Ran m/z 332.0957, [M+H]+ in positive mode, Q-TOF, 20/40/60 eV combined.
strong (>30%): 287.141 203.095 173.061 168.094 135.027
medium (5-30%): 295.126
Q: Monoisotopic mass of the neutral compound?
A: 331.0878
Q: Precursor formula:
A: C17H18NO4S+
Q: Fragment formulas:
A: 173.061 C11H9O2+; 135.027 C8H7S+
Q: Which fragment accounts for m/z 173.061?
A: C11H9O2+
Q: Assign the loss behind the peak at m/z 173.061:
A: C6H9NO2S
Q: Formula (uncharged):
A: C17H17NO4S
Q: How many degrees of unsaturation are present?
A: 10
Q: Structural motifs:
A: ester; lactam; thioether; benzene ring; furan
Q: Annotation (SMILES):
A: CN1CCC(Sc2cccc(COC(=O)c3ccco3)c2)C1=O
